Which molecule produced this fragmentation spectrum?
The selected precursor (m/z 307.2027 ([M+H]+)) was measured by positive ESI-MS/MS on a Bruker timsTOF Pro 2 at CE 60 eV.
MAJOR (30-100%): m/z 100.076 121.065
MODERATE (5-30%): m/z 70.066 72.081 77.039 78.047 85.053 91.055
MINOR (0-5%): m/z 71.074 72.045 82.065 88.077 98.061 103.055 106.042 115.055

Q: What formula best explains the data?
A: C17H26N2O3
Q: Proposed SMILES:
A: c1(OC)ccc(CC(C)CNC(=O)C2CN(C)CCO2)cc1
